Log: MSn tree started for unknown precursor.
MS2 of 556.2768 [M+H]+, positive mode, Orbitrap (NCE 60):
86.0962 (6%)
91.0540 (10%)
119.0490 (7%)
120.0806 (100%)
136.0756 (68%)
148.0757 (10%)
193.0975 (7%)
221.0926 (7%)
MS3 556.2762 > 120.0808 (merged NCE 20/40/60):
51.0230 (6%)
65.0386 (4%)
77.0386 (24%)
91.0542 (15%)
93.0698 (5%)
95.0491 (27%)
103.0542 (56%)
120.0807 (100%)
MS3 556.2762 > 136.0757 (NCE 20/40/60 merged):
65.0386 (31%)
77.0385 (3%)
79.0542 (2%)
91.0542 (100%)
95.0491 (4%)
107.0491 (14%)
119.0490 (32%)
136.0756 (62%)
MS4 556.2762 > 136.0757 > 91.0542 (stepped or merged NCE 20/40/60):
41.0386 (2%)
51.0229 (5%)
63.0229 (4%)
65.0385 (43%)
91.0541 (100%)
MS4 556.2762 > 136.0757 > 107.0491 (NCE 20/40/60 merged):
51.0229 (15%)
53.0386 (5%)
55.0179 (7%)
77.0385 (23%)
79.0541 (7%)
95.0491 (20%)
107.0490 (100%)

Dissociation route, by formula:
C28H38N5O7+ -(C20H28N4O7)-> C8H10N+
C28H38N5O7+ -(C20H28N4O6)-> C8H10NO+ -(CH3NO)-> C7H7+
C28H38N5O7+ -(C20H28N4O6)-> C8H10NO+ -(CH3N)-> C7H7O+
Q: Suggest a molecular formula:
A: C28H37N5O7
Q: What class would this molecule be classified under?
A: Carboxylic acids and derivatives / Amino acids, peptides, and analogues
Q: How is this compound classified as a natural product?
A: Amino acids and Peptides; Small peptides
Q: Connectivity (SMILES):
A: c1ccc(CC(NC(=O)CNC(=O)CNC(=O)C(N)Cc2ccc(O)cc2)C(=O)NC(CC(C)C)C(=O)O)cc1
Q: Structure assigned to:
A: Leu-enkephalin
